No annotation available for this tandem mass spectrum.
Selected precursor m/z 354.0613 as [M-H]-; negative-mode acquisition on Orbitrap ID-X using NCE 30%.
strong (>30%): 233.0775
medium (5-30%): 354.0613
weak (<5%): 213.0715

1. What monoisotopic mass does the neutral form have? 355.0690
2. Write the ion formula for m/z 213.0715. C14H10FO-
3. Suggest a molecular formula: C16H15F2NO4S
4. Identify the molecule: 2-{2,3'-difluoro-4'-hydroxy-[1,1'-biphenyl]-4-yl}-N-methanesulfonylpropanamide
5. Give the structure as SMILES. CC(C(=O)NS(C)(=O)=O)c1ccc(-c2ccc(O)c(F)c2)c(F)c1
